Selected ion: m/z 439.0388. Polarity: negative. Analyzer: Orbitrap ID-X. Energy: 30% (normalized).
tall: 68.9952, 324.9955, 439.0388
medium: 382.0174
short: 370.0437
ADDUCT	[M-H]-
NEUTRAL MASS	440.0475
FORMULA	C16H11ClF6N4O2
FRAGMENTS	382.0174 C14H7ClF6N3O-, 370.0437 C16H6F6N3O-, 68.9952 CF3-
SMILES	Cn1c2c(c(=O)n(C)c1=O)C(C(F)(F)F)(C(F)(F)F)N=C(c1ccc(Cl)cc1)N2
